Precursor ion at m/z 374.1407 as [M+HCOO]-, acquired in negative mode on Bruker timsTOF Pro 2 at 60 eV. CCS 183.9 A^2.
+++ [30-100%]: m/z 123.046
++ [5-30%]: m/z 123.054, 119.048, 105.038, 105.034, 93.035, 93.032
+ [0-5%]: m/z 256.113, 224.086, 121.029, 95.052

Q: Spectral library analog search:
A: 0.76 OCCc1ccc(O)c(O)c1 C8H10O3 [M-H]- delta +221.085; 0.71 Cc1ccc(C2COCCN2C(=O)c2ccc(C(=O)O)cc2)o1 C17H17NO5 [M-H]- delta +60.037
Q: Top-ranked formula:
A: C19H20FNO3
Q: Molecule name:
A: N-[1-(4-fluorophenyl)cyclopropyl]-2-[3-(hydroxymethyl)phenoxy]propanamide
Q: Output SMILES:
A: CC(Oc1cccc(CO)c1)C(=O)NC1(c2ccc(F)cc2)CC1
